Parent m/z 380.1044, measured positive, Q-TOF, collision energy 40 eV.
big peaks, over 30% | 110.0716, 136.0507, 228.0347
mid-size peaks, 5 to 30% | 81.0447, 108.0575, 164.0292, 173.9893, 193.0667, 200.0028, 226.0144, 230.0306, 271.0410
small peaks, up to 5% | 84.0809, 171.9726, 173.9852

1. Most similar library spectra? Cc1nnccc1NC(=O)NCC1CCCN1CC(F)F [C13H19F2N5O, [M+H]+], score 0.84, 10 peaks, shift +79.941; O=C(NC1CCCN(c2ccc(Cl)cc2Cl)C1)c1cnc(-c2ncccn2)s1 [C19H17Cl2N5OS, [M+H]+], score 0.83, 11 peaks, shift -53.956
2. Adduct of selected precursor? [M+H]+
3. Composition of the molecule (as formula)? C17H19Cl2N5O
4. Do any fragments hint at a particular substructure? 84.0809 = tetrahydropyridinium (piperidine type)
5. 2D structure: O=C(NCc1ccncn1)NC1CCCN(c2ccc(Cl)cc2Cl)C1
